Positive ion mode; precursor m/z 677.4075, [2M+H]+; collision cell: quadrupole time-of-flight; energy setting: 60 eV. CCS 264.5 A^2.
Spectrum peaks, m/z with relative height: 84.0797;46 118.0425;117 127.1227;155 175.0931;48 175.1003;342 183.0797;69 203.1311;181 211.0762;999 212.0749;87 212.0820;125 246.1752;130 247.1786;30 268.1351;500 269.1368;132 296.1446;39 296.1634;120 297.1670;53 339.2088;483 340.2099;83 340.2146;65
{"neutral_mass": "338.1994", "formula": "C21H26N2O2", "fragments": "268.1351 C17H18NO2+, 211.0762 C14H11O2+, 127.1227 C7H15N2+", "groups": "amide, tertiary amine, benzene ring", "smiles": "CCN1CCCN(C(=O)c2ccc(COc3ccccc3)cc2)CC1"}
